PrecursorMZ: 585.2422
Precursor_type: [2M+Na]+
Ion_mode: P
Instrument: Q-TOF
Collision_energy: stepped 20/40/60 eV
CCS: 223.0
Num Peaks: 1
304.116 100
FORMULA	C14H19NO5
